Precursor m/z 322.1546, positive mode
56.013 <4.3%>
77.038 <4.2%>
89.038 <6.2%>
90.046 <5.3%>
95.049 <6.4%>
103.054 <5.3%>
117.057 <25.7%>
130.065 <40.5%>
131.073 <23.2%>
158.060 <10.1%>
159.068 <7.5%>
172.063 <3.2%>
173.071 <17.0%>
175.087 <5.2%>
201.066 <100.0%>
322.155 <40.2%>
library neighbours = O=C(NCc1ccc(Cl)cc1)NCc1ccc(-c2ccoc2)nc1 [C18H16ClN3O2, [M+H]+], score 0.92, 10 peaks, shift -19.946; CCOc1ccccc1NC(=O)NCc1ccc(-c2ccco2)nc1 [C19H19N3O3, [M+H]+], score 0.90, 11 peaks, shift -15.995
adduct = [M+H]+
formula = C19H19N3O2
fragments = 201.066 C11H9N2O2+, 173.071 C10H9N2O+, 159.068 C10H9NO+, 158.060 C10H8NO+, 131.073 C9H9N+, 130.065 C9H8N+, 117.057 C8H7N+, 89.038 C7H5+
smiles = O=C(NCCc1ccccc1)NCc1ccc(-c2ccco2)nc1
instrument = Orbitrap ID-X, MSn scans merged into one pseudo-MS2
collision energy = stepped or merged NCE 20/40/45/60
